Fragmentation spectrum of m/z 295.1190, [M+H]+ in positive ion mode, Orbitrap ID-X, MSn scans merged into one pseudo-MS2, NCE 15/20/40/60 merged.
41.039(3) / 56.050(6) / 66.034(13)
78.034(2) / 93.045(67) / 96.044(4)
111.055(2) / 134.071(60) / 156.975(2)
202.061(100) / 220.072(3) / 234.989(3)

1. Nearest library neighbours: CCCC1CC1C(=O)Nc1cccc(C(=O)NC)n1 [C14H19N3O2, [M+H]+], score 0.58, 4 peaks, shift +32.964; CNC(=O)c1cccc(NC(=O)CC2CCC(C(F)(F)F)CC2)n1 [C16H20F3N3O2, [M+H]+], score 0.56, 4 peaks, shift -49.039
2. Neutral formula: C16H14N4O2
3. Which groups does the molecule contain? amide; benzene ring; pyridine; pyrazole
4. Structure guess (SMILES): Cc1[nH]n(-c2ccccn2)c(=O)c1C(=O)Nc1ccccc1
5. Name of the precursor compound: DMT1 blocker 1
